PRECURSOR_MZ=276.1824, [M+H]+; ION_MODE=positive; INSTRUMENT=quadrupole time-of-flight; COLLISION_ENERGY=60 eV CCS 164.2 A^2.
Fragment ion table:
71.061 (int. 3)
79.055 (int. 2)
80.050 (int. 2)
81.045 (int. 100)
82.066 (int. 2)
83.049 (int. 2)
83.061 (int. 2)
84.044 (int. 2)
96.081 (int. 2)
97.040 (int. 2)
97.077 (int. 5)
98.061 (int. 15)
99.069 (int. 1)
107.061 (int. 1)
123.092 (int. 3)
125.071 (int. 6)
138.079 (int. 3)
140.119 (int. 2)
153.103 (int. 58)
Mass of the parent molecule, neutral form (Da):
275.1746
Formula, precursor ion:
C14H22N5O+
Annotate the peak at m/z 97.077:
C5H9N2+
Which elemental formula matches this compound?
C14H21N5O
Hydrogen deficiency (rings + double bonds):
7
Proposed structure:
CCc1nnc(C2CCCN(Cc3ccn[nH]3)C2C)o1
